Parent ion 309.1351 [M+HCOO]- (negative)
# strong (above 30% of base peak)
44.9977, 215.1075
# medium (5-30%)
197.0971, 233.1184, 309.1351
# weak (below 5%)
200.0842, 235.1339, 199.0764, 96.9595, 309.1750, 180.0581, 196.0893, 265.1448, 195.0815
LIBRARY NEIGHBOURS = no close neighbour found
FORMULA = C15H20O4
NP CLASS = Terpenoids / Sesquiterpenoids
GROUPS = ketone; alcohol
SMILES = CC1=C2C(=CC(C)(CO)C2O)C(=O)C(C)(O)C12CC2
NAME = (3S,6S,7R)-illudin S
REPORTED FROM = Omphalotus illudens, Omphalotus olearius, Omphalotus guepiniformis, Omphalotus olivascens
INSTRUMENT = Orbitrap ID-X, MSn scans merged into one pseudo-MS2
COLLISION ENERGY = NCE 15/20/40/60 merged
